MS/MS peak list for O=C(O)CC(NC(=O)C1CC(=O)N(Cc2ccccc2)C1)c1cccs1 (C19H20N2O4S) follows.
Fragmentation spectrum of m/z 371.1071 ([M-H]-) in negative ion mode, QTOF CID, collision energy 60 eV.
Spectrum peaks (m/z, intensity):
70.0295	5.9 "C3H4NO-"
82.9957	2.8 "C4H3S-"
98.0248	100.0 "C4H4NO2-"
109.0117	9.1 "C6H5S-"
109.0163	2.2 "C5H3NO2-"
